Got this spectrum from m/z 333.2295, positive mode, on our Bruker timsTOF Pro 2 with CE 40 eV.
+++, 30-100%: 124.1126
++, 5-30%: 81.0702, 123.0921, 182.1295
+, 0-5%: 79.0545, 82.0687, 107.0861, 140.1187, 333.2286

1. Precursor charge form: [M+H]+
2. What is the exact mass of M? 332.2212
3. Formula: C18H28N4O2
4. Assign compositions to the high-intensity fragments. 182.1295 C9H16N3O+, 124.1126 C8H14N+, 81.0702 C6H9+
5. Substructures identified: amide, secondary amine, piperidine, pyrrolidine
6. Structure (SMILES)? Cc1nc(CC2CCCN(C(=O)C3CC4CCCCC4N3)C2)no1
